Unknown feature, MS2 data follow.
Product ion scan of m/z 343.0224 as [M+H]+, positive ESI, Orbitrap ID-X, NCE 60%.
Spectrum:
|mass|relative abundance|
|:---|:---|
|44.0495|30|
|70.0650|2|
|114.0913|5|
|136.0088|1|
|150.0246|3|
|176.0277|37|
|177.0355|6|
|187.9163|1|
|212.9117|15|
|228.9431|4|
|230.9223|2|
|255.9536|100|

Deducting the [M+H]+ adduct from the precursor gives 343.0224 - 1.0073 = 342.0151 Da.
Elemental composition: C12H15BrN4OS, +0.4 ppm, RDBE 7.
The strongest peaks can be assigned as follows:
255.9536 C8H7BrN3S+, loss of morpholine (C4H9NO)
212.9117 C6H2BrN2S+, loss of C6H14N2O
177.0355 C8H7N3S+, loss of C4H9BrNO
176.0277 C8H6N3S+, loss of C4H10BrNO
114.0913 C6H12NO+, loss of C6H4BrN3S
44.0495 C2H6N+, loss of C10H10BrN3OS
Substructure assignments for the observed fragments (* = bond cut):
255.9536 *CCNc1ncnc2cc(Br)sc12
212.9117 *c1ncnc2cc(Br)sc12
177.0355 *CCNc1ncnc2cc(*)sc12
176.0277 *CCNc1ncnc2cc(*)sc12
The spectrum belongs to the C12H15BrN4OS compound Brc1cc2ncnc(NCCN3CCOCC3)c2s1.
